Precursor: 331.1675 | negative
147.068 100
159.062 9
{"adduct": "[M-H]-", "neutral_mass": "332.1749", "formula": "C19H20N6", "rdbe": "13", "smiles": "c1(C)c(C)nnc(N2CCC(c3nc4ccccc4[nH]3)CC2)c1C#N", "instrument": "Bruker timsTOF Pro 2", "collision_energy": "40 eV", "ccs": "191.8"}
